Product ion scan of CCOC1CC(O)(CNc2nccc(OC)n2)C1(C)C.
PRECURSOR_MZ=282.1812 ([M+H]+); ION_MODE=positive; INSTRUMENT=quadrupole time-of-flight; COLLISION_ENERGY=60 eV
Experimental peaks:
68.050 0.04 / 70.029 0.10 / 77.039 0.25 / 80.049 0.04 / 81.045 0.15 / 82.029 0.13 / 91.055 0.15 / 94.041 0.11 / 95.061 0.34 / 107.061 0.09 / 108.045 0.08 / 109.040 1.00 / 121.064 0.05 / 126.067 0.06 / 133.077 0.06 / 138.067 0.06 / 148.051 0.15 / 150.066 0.05 / 164.083 0.09 / 202.098 0.11
CCS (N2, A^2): 166.5
